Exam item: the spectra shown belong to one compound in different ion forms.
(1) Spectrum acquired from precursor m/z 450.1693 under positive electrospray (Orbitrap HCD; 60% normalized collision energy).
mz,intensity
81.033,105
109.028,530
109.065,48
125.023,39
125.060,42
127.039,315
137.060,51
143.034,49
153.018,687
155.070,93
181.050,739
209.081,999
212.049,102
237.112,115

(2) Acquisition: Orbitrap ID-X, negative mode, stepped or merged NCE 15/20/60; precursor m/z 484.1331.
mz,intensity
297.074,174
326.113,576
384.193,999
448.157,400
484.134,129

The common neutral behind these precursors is 449.1620 from 450.1693 as [M+H]+, 449.1637 from 484.1331 as [M+Cl]-.
Best-fit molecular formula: C21H27N3O6S. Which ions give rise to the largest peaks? from the [M+Cl]- precursor, 448.157 C21H26N3O6S-; 384.193 C21H26N3O4-. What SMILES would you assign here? CCOc1cc(C(=O)Nc2ccc3c(c2)N(C)S(=O)(=O)N3C)cc(OCC)c1OCC.
